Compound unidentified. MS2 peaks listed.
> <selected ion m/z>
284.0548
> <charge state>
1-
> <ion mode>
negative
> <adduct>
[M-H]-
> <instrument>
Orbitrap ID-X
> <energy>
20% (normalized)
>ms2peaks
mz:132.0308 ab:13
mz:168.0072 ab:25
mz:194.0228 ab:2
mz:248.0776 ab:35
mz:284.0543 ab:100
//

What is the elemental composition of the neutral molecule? C10H12ClN5O3. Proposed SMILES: Nc1nc(Cl)nc2c1ncn2C1CC(O)C(CO)O1. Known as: Cladribine.
